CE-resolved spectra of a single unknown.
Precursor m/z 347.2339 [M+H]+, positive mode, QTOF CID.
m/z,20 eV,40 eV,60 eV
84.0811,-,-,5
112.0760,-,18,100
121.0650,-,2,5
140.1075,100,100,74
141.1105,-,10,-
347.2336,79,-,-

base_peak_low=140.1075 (C8H14NO+); base_peak_high=112.0760 (C6H10NO+)
Question: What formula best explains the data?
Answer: C20H30N2O3
Question: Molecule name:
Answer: N-[2-(4-methoxyphenyl)-2-methylpropyl]-1-(morpholin-4-yl)cyclobutane-1-carboxamide
Question: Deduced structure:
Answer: COc1ccc(C(C)(C)CNC(=O)C2(N3CCOCC3)CCC2)cc1
